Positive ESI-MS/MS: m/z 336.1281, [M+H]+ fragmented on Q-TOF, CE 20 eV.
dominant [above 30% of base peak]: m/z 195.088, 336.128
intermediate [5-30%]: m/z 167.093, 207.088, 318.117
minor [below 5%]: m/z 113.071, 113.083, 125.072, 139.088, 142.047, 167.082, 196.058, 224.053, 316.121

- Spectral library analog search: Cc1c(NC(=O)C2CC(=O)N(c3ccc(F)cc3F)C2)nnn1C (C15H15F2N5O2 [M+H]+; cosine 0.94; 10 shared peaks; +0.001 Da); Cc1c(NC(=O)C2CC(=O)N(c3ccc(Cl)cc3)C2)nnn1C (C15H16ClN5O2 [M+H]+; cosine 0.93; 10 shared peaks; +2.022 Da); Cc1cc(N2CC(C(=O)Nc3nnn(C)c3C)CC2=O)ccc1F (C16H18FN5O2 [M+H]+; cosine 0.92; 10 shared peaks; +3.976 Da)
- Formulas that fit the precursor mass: C10H21N7O2S2 (+3.0 ppm), C15H15F2N5O2 (+4.3 ppm), C7H14F5N9O (-9.9 ppm); 59 CHNOPSFCl formulas within 10 ppm
- What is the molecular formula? C15H15F2N5O2
- Which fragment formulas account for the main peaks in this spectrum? 318.117 C15H14F2N5O+, 207.088 C9H11N4O2+, 195.088 C8H11N4O2+, 167.093 C7H11N4O+, 113.083 C4H9N4+
- What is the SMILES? c1(N2CC(C(=O)Nc3nnn(C)c3C)CC2=O)cc(F)cc(F)c1
